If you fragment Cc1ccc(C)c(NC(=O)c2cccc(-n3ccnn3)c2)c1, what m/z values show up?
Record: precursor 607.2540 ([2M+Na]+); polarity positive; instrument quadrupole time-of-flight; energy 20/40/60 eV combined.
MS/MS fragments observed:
mass/charge	Abund
144.044	0.11
155.026	0.09
183.021	0.08
315.122	1.00
